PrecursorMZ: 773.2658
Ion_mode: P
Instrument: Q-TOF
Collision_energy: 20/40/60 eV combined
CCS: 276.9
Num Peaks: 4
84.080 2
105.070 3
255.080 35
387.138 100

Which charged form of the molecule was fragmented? [2M+H]+. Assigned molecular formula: C20H22N2O4S. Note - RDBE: 11. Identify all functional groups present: carboxylic acid; amide; benzene ring; piperidine; thiophene. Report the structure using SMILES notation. O=C(O)c1ccc(C(=O)NC2CCN(C(=O)CCc3ccccc3)CC2)s1.
